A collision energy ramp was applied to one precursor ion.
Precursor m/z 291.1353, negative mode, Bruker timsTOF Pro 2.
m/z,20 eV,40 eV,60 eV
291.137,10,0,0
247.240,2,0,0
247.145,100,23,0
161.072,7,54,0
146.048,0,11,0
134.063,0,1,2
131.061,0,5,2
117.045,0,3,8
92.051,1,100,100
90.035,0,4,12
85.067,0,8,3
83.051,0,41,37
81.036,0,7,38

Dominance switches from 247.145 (C14H19N2O2-) to 92.051 (C6H6N-) across the collision energy range.
Precursor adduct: [M-H]-
Identify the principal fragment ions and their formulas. 247.145 C14H19N2O2-; 161.072 C9H9N2O-; 92.051 C6H6N-; 90.035 C6H4N-; 83.051 C5H7O-; 81.036 C5H5O-
Candidate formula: C15H20N2O4
Please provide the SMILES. Cc1nc(C(=O)NCCOC2CCCC2)ccc1C(=O)O
